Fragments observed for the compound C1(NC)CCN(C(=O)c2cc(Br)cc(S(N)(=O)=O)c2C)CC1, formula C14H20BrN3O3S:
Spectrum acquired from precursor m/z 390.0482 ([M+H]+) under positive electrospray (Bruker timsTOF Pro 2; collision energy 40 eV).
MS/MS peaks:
        mz  Rel. Int. annotation
   166.950          3    C7H4Br+
   194.944         18   C8H4BrO+
   199.972          2
   230.910          3 C7H4BrO2S+
   258.906         17 C8H4BrO3S+
   275.933        100 C8H7BrNO3S+
   278.018          4 C13H13BrNO+
CCS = 186.4
